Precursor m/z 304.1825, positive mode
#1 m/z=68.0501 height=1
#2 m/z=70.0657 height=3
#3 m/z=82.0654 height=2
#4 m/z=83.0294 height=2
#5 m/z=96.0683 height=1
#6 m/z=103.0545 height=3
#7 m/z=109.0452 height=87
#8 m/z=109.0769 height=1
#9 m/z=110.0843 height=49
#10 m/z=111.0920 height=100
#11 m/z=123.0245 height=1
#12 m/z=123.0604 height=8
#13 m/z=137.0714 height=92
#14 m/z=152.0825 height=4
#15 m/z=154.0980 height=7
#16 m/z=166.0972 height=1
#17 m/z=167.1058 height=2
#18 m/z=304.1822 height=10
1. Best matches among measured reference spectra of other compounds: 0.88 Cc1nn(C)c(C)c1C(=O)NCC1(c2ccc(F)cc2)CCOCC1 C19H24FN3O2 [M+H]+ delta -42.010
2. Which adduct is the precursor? [M+H]+
3. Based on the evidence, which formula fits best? C17H22FN3O
4. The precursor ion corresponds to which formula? C17H23FN3O+
5. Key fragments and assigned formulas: 154.0980 C7H12N3O+; 152.0825 C7H10N3O+; 137.0714 C7H9N2O+; 123.0604 C8H8F+; 111.0920 C6H11N2+; 110.0843 C6H10N2+; 109.0452 C7H6F+; 70.0657 C4H8N+
6. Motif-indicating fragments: 109.0452 = fluorobenzyl
7. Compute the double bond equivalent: 8
8. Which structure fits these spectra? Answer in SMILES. Cc1nn(C)c(C)c1C(=O)NCC(C)(C)c1ccccc1F
9. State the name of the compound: N-[2-(2-fluorophenyl)-2-methylpropyl]-1,3,5-trimethyl-1H-pyrazole-4-carboxamide
10. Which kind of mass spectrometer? Bruker timsTOF Pro 2
11. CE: 40 eV
12. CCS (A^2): 175.2
